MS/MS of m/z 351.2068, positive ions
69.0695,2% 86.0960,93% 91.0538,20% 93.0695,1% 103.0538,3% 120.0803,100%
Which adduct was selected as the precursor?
[M+H]+
Possible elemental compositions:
C22H26N2O2 (+0.3 ppm), C15H26N8S (-1.7 ppm), C17H27ClN6 (+2.7 ppm), C19H27FN2O3 (-3.0 ppm); 18 CHNOPSFCl formulas within 5 ppm
So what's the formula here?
C22H26N2O2
Major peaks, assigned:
120.0803 C8H10N+; 103.0538 C8H7+; 91.0538 C7H7+; 86.0960 C5H12N+
Peaks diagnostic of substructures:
120.0803 = phenylalanine immonium, 91.0538 = benzyl/tropylium
Proposed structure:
c1cccc(CC(NC(=O)Cc2ccccc2)C(=O)N2CCCCC2)c1
Which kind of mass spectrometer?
Orbitrap ID-X
Collision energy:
NCE 60
